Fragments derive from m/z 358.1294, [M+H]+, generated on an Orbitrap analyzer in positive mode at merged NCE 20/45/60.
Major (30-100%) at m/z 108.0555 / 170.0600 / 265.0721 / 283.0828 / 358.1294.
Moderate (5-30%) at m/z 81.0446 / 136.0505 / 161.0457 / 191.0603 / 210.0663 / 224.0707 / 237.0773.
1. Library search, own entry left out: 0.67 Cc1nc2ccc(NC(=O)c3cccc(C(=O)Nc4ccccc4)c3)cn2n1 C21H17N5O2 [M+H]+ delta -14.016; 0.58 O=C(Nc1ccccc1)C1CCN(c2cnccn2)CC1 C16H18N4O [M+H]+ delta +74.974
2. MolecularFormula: C20H15N5O2
3. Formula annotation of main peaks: 265.0721 C14H9N4O2+, 237.0773 C13H9N4O+, 224.0707 C14H10NO2+, 191.0603 C13H7N2+, 161.0457 C7H5N4O+
4. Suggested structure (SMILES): O=C(Nc1ccccc1)c1cccc(C(=O)Nc2ccc3nncn3c2)c1
